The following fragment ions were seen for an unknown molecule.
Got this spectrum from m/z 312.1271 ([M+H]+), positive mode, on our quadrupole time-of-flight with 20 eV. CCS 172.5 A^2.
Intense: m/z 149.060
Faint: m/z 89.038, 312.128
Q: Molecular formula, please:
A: C15H21NO4S
Q: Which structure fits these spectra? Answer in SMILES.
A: COCc1ccc(C(=O)N2CCS(=O)(=O)CCC2C)cc1
